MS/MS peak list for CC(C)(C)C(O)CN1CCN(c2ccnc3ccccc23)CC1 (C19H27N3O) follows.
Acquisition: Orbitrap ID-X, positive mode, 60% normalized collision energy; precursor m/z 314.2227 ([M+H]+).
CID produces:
- 314.223 / 7
- 226.134 / 24
- 212.118 / 12
- 183.092 / 9
- 171.092 / 100
- 170.084 / 8
- 169.076 / 8
- 157.076 / 53
- 156.068 / 24
- 144.081 / 17
- 143.073 / 54
- 130.065 / 89
- 84.068 / 5
- 70.065 / 14
- 57.070 / 5
- 56.049 / 17
